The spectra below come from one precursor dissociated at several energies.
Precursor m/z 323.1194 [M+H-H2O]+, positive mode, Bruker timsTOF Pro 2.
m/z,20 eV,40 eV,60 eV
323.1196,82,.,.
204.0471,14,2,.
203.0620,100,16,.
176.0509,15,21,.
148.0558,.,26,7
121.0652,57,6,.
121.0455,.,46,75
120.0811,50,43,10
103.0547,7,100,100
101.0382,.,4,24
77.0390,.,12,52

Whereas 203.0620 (C11H8FN2O+) is the most intense fragment under gentle conditions, 103.0547 (C8H7+) prevails under harsh ones.
fragments: 204.0471 C11H7FNO2+, 203.0620 C11H8FN2O+, 176.0509 C10H7FNO+, 148.0558 C9H7FN+, 121.0652 C8H9O+, 120.0811 C8H10N+, 103.0547 C8H7+, 77.0390 C6H5+
formula: C19H17FN2O3
name: 2-[2-(4-fluorophenyl)-1,3-oxazol-4-yl]-N-(2-hydroxy-1-phenylethyl)acetamide
smiles: c1ccc(C(CO)NC(=O)Cc2coc(-c3ccc(F)cc3)n2)cc1
